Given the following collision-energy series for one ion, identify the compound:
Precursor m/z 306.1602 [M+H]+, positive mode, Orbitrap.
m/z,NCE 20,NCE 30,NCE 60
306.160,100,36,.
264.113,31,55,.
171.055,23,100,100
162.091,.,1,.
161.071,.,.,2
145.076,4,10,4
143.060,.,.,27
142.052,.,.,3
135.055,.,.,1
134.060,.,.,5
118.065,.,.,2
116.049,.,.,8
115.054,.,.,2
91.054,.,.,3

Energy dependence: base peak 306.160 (C19H20N3O+) at low CE -> 171.055 (C10H7N2O+) at high CE.
FRAGMENTS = 264.113 C16H14N3O+, 171.055 C10H7N2O+, 145.076 C9H9N2+, 143.060 C9H7N2+
FORMULA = C19H19N3O
SMILES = CC(C)c1cccc(NC(=O)c2ccc(-n3cccn3)cc2)c1
